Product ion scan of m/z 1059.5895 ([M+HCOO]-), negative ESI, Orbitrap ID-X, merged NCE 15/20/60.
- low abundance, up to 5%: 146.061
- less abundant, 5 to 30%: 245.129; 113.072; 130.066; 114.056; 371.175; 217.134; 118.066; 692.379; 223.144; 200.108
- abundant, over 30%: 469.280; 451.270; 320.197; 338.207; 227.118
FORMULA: C58H78N8O8
SMILES: CNC(C)C(=O)NC(C(=O)N1CCCC1C(=O)NC1c2ccccc2CC1OCC#CC#CCOC1Cc2ccccc2C1NC(=O)C1CCCN1C(=O)C(NC(=O)C(C)NC)C1CCCCC1)C1CCCCC1
